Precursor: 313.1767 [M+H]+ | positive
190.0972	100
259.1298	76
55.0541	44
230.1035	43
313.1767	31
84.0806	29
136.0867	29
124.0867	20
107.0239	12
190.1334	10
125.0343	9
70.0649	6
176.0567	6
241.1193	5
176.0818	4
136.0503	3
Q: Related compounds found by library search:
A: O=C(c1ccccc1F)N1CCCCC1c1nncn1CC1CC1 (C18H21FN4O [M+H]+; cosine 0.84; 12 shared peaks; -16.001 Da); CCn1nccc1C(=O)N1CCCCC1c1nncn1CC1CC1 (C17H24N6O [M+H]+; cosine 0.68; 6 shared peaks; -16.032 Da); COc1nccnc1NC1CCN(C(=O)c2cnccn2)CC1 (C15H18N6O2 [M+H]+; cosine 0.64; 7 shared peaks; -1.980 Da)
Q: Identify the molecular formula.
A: C16H20N6O
Q: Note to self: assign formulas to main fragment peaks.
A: 259.1298 C12H15N6O+, 190.1334 C11H16N3+, 190.0972 C10H12N3O+, 136.0867 C7H10N3+, 124.0867 C6H10N3+, 107.0239 C5H3N2O+, 84.0806 C5H10N+, 55.0541 C4H7+
Q: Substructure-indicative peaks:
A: 84.0806 = tetrahydropyridinium (piperidine type)
Q: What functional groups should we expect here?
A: amide; piperidine
Q: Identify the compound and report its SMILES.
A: O=C(c1cnccn1)N1CCCCC1c1nncn1CC1CC1
Q: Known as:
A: 2-{2-[4-(CYCLOPROPYLMETHYL)-4H-1,2,4-TRIAZOL-3-YL]PIPERIDINE-1-CARBONYL}PYRAZINE
Q: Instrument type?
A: Orbitrap ID-X
Q: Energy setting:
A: NCE 30
